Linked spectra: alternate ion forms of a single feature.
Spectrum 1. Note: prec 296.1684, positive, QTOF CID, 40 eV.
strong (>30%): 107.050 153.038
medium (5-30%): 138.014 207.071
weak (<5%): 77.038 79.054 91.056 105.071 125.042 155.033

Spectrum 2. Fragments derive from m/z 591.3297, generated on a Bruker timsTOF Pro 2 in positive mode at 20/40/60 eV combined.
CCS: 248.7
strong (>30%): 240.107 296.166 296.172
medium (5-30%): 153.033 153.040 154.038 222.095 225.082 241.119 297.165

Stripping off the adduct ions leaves 295.1611 from 296.1684 as [M+H]+, 295.1612 from 591.3297 as [2M+H]+.
formula: C16H25NO2S
fragments: from the [2M+H]+ precursor, 296.166 C16H26NO2S+, 240.107 C12H18NO2S+, 225.082 C11H15NO2S+, 222.095 C12H16NOS+
smiles: CS(=O)c1ccc(CNC2CC(C)(C)OC2(C)C)cc1
